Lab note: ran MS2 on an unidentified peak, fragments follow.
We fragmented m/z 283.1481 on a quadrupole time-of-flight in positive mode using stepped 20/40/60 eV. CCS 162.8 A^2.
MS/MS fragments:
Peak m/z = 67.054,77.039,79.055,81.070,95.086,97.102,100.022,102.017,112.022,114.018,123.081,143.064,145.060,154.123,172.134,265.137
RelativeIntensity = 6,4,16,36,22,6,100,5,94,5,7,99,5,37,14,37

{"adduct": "[M+H]+", "formula": "C14H22N2O2S", "smiles": "CN(CCc1nccs1)C(=O)CC1CCCCC1O"}
